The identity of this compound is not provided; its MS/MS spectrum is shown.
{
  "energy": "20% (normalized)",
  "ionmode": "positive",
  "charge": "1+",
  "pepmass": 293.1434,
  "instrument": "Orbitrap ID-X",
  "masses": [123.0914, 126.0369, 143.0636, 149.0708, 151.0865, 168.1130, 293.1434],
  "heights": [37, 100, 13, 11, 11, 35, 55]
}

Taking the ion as [M+H]+, the neutral mass is 293.1434 - 1.0073 = 292.1361 Da.
Against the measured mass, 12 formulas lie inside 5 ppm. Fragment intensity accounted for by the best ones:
C14H20N4OS +1.2 ppm, 100%
C11H21FN4O2S -2.7 ppm, 95%
C12H25N2O2PS -4.5 ppm, 78%
Result: C14H20N4OS explains the most MS/MS signal at +1.2 ppm, RDBE 7.
Given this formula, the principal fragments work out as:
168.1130 C8H14N3O+, loss of C6H7NS
151.0865 C8H11N2O+, loss of C6H10N2S
149.0708 C8H9N2O+, loss of C6H12N2S
143.0636 C6H11N2S+, loss of C8H10N2O
126.0369 C6H8NS+, loss of C8H13N3O
123.0914 C7H11N2+, loss of C7H10N2OS
Bond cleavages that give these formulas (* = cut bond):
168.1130 *NC(=O)Cc1c(C)nn(C)c1C
151.0865 *C(=O)Cc1c(C)nn(C)c1C
149.0708 *C(=O)Cc1c(C)nn(C)c1C
143.0636 *NC(C)c1nc(C)cs1
Structure: n1(C)nc(C)c(CC(=O)NC(C)c2nc(C)cs2)c1C (C14H20N4OS).
